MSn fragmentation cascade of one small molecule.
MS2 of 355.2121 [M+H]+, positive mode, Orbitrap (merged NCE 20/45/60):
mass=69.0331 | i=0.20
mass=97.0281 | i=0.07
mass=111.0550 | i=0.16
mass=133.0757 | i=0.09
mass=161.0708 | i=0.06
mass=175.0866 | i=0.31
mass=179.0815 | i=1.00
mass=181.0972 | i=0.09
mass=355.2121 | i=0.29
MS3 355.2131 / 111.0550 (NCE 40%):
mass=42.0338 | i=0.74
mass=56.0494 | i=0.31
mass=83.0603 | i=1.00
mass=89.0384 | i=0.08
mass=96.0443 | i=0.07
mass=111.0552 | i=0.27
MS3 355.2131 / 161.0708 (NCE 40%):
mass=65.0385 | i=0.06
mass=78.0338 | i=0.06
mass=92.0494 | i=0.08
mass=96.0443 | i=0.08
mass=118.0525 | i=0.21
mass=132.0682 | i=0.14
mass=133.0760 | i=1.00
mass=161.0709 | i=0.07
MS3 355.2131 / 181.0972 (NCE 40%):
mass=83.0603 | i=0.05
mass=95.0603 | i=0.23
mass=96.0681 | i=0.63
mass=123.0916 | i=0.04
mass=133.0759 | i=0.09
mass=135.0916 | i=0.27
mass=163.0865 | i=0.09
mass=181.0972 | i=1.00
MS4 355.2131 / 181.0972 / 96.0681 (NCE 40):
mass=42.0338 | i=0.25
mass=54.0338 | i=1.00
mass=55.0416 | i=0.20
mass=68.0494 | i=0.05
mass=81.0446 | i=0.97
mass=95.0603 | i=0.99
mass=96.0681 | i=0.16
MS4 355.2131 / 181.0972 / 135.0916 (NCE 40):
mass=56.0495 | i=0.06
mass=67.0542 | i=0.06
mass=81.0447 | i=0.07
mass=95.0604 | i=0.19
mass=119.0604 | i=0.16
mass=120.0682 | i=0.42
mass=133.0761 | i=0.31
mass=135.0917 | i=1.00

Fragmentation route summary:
C20H27N4O2+, minus C15H20N2O gives C5H7N2O+
C20H27N4O2+, minus C11H18N2O gives C9H9N2O+
C20H27N4O2+, minus C11H14N2 gives C9H13N2O2+, minus C4H5O2 gives C5H8N2+
C20H27N4O2+, minus C11H14N2 gives C9H13N2O2+, minus CH2O2 gives C8H11N2+
What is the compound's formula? C20H26N4O2. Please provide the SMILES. c1cccc(N2CCCN(C(=O)C3CCOC3c3nccn3C)CC2)c1.
